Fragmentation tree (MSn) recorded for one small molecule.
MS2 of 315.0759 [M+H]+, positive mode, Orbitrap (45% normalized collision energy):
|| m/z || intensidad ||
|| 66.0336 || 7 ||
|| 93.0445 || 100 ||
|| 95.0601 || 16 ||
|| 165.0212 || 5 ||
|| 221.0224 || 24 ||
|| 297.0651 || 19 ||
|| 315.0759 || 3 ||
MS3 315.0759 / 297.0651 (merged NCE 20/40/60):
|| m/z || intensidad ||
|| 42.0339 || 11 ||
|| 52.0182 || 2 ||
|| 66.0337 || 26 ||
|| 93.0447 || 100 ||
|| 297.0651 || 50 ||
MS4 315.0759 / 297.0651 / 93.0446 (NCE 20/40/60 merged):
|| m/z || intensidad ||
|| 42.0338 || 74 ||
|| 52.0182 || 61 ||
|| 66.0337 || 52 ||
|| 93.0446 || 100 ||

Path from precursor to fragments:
C14H12ClN6O+, minus H2O gives C14H10ClN6+, minus C9H5ClN4 gives C5H5N2+
{"formula": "C14H11ClN6O", "smiles": "c1ccnc(-n2ccc(NC(=O)c3ccnc(C)n3)n2)c1Cl"}
